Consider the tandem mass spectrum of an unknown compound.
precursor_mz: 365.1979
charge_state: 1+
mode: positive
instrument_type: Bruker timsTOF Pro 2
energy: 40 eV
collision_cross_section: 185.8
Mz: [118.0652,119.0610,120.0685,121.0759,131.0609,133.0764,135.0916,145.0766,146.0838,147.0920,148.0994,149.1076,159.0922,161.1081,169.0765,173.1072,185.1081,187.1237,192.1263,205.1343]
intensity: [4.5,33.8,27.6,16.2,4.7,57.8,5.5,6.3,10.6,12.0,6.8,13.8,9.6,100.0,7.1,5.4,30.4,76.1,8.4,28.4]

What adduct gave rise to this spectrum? [M+H]+. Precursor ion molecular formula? C21H25N4O2+. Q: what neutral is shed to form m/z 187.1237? C9H10N2O2. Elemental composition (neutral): C21H24N4O2. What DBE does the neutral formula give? 12. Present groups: alcohol; aniline nitrogen; benzene ring; piperidine. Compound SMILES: c1(-c2cccc(C)c2)noc(CNc2ccccc2N2CCC(O)CC2)n1.
